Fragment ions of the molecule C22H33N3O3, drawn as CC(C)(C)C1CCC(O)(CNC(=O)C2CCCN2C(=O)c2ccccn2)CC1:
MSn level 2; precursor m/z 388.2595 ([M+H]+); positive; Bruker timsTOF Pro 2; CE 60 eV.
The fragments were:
w (0-5%): 96.045, 124.040
s (30-100%): 78.035, 106.030, 175.087
CCS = 201.7
